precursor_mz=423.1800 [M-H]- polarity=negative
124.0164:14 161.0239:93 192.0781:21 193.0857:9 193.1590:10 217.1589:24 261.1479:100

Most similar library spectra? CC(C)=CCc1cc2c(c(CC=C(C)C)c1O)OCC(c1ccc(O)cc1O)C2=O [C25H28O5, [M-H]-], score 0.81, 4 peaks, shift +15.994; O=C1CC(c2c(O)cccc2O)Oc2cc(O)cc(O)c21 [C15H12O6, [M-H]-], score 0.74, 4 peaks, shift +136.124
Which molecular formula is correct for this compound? C25H28O6
Which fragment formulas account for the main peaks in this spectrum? 261.1479 C16H21O3-, 217.1589 C15H21O-, 193.0857 C11H13O3-, 192.0781 C11H12O3-, 161.0239 C9H5O3-
State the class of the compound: Isoflavans
Identify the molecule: Orientanol E
Molecular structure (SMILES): CC(C)=CCc1c(O)c(CC=C(C)C)c2c(c1O)C(=O)C(c1ccc(O)cc1O)CO2
Give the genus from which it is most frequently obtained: Erythrina
Instrument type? Orbitrap ID-X
CE: NCE 45%
